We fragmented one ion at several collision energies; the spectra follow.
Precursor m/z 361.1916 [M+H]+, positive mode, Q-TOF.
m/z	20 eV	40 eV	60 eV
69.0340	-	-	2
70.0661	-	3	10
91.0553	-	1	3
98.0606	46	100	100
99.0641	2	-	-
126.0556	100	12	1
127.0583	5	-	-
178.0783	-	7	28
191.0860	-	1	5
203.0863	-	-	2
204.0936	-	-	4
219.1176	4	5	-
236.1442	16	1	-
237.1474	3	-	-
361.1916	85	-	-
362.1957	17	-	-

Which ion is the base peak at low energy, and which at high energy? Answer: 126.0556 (C6H8NO2+) and 98.0606 (C5H8NO+), respectively.
1. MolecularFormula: C23H24N2O2
2. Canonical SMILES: O=C(CN1CCCC1=O)NCC1CC2c3ccccc3C1c1ccccc12
